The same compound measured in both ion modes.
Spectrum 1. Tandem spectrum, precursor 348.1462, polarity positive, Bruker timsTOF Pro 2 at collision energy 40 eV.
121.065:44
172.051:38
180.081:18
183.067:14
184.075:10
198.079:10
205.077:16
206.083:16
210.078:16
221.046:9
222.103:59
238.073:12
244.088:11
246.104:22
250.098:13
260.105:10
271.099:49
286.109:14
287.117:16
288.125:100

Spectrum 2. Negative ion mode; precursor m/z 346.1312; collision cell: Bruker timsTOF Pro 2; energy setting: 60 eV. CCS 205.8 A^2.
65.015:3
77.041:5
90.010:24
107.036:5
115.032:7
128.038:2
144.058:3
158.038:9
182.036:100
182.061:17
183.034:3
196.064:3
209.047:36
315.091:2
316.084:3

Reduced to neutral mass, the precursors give 347.1389 from 348.1462 as [M+H]+; 347.1385 from 346.1312 as [M-H]-.
Q: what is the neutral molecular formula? C19H17N5O2
Assign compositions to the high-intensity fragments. from the [M+H]+ precursor, 288.125 C17H14N5+, 271.099 C17H11N4+, 210.078 C11H8N5+, 180.081 C13H10N+, 121.065 C8H9O+
Please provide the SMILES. COC(C(=O)Nc1ccc(-n2cc(C#N)c(N)n2)cc1)c1ccccc1
